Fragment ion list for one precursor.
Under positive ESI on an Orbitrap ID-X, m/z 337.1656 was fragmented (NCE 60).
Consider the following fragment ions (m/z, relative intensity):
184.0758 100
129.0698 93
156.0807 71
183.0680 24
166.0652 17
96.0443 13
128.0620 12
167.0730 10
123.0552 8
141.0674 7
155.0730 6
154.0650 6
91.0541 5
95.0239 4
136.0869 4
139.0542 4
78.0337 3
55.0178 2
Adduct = [M+H]+
Formula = C19H20N4O2
Smiles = CCn1ccc(C(=O)N(C)Cc2cccnc2Oc2ccccc2)n1
Name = 1-ETHYL-N-METHYL-N-[(2-PHENOXYPYRIDIN-3-YL)METHYL]-1H-PYRAZOLE-3-CARBOXAMIDE
